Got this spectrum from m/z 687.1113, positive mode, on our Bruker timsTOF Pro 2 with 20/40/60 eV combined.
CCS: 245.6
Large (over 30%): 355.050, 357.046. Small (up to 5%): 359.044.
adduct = [2M+Na]+
formula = C13H17ClN2O4S
